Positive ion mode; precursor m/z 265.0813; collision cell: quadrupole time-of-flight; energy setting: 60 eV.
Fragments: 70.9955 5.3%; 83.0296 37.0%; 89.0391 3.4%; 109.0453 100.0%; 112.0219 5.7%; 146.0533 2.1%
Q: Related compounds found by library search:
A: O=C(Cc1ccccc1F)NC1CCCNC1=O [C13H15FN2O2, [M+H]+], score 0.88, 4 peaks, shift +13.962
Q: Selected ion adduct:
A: [M+H]+
Q: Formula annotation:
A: C13H13FN2OS
Q: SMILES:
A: Cc1nc(CC(=O)NCc2ccc(F)cc2)cs1
